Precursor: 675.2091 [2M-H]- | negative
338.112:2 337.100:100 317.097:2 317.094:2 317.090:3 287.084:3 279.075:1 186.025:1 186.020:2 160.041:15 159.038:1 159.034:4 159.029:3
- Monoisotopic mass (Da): 338.1078
- Which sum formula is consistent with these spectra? C16H16F2N2O4
- Write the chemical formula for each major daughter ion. 337.100 C16H15F2N2O4-
- Suggested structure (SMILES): O=C(c1cc(-c2cccc(O)c2)on1)N1CCC(F)(F)C(CO)C1
- Name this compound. 3-{3-[4,4-difluoro-3-(hydroxymethyl)piperidine-1-carbonyl]-1,2-oxazol-5-yl}phenol
- Instrument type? Bruker timsTOF Pro 2
- Energy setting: 40 eV
- Collision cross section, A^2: 242.1
